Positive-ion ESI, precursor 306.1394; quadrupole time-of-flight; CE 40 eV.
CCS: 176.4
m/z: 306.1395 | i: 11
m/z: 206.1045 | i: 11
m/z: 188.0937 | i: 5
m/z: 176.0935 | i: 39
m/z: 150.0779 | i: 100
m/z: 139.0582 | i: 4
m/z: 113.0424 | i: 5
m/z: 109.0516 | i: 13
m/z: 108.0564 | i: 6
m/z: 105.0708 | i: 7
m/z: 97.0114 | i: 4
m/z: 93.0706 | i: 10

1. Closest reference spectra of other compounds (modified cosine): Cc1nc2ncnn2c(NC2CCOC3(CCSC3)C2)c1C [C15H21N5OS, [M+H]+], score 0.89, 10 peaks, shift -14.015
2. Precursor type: [M+H]+
3. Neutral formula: C14H19N5OS
4. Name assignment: 5-methyl-N-{6-oxa-2-thiaspiro[4.5]decan-9-yl}-[1,2,4]triazolo[1,5-a]pyrimidin-7-amine
5. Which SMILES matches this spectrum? Cc1cc(NC2CCOC3(CCSC3)C2)n2ncnc2n1
